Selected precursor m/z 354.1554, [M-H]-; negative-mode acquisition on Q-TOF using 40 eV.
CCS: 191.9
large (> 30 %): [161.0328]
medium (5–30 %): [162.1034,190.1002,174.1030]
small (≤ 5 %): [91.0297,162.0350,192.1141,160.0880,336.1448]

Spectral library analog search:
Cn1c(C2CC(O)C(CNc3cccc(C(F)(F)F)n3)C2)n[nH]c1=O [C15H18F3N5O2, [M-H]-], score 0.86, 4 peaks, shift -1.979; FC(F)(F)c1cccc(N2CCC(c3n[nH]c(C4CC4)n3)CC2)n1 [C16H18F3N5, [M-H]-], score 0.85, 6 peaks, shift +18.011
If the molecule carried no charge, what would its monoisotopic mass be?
355.1620
Candidate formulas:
C11H26FN7OS2 (+0.7 ppm), C16H20F3N5O (+1.9 ppm), C13H22ClN9O (-2.6 ppm), C13H24F3N5OS (-7.6 ppm), C14H28ClFN3O2P (+9.9 ppm); 47 CHNOPSFCl formulas within 10 ppm
Formula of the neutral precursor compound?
C16H20F3N5O
What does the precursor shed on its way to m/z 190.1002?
C6H7F3N2
What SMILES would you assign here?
CCc1nnc(C2CC(O)C(CNc3cccc(C(F)(F)F)n3)C2)[nH]1
